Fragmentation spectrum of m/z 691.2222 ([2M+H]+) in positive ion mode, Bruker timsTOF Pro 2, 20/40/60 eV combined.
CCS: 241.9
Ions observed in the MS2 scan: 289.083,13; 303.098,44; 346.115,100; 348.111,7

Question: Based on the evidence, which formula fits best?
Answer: C13H17F2N5O2S
